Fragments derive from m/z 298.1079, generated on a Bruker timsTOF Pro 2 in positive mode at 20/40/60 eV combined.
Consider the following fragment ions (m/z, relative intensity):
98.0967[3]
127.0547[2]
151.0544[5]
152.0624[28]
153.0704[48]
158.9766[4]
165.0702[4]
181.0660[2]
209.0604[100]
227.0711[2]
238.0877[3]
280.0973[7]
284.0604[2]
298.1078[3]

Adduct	[M+H]+
Neutral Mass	297.1001
Fragments	209.0604 C14H9O2+; 153.0704 C12H9+; 152.0624 C12H8+
Formula	C17H15NO4
Groups	carboxylic acid; amide; benzene ring; furan
Smiles	Cc1c(C(=O)NCCC(=O)O)oc2c1ccc1ccccc12
